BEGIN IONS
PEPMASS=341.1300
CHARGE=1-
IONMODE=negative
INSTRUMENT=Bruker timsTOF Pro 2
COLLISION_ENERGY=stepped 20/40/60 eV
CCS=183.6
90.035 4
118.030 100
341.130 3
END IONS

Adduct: [M-H]-
Formula: C22H18N2O2
Fragments: 118.030 C7H4NO-; 90.035 C6H4N-
Smiles: N#Cc1ccccc1OCC(=O)Nc1ccccc1Cc1ccccc1
